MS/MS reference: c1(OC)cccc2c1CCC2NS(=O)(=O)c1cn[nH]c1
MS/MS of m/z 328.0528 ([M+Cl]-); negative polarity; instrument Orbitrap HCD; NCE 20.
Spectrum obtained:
above 30% of base peak: [292.076 [C13H14N3O3S-]]
5-30%: [44.998; 169.098]
below 5%: [191.946]
